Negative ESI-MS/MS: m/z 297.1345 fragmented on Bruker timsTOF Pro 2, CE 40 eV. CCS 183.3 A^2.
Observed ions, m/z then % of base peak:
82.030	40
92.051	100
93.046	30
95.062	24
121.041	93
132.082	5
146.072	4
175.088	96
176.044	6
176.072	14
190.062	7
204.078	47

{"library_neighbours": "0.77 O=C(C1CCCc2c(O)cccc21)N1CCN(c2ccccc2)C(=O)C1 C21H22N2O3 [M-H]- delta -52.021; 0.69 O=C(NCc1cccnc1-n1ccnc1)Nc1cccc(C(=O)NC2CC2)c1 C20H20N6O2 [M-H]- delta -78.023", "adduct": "[M-H]-", "formula": "C16H18N4O2", "fragments": "204.078 C10H10N3O2-; 175.088 C10H11N2O-; 121.041 C6H5N2O-; 92.051 C6H6N-; 82.030 C4H4NO-", "groups": "amide; lactam; benzene ring; piperazine; pyrazole", "smiles": "Cc1cc(CC(=O)N2CCN(c3ccccc3)C(=O)C2)n[nH]1"}
